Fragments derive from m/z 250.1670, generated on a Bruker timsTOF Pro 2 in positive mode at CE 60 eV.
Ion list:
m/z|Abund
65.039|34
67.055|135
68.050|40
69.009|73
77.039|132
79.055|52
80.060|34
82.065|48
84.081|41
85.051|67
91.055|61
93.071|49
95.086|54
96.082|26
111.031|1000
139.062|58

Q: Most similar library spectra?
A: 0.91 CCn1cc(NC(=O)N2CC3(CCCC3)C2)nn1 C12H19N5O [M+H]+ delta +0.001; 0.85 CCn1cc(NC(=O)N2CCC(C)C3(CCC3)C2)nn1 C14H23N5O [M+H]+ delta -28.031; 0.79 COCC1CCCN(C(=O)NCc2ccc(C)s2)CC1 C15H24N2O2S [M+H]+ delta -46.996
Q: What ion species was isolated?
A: [M+H]+
Q: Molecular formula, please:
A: C12H19N5O
Q: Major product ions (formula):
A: 111.031 C3H3N4O+; 85.051 C2H5N4+; 77.039 C6H5+; 69.009 C2HN2O+; 67.055 C5H7+
Q: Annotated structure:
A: CCn1cc(NC(=O)N2CCCC3(CC3)C2)nn1
